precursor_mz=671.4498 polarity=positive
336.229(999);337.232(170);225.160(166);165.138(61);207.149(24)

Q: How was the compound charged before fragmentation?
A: [2M+H]+
Q: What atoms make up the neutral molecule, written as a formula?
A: C18H29N3O3
Q: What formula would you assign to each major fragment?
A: 336.229 C18H30N3O3+, 165.138 C10H17N2+
Q: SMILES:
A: OC(=O)C1CCCCN1C(=O)CCc1c(C)nn(CC(C)C)c1C
Q: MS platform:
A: Bruker timsTOF Pro 2
Q: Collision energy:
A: stepped 20/40/60 eV
Q: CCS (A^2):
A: 252.4
